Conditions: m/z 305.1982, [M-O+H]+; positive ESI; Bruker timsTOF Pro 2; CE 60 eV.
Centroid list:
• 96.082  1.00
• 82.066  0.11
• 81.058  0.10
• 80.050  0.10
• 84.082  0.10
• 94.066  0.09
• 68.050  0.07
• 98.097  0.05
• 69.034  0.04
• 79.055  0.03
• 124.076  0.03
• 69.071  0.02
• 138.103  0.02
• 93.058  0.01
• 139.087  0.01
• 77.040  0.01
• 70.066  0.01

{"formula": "C16H24N4O3", "smiles": "C1CN(C(=O)C2CCCCN2C(=O)Cc2cc(C)[nH]n2)CCO1"}
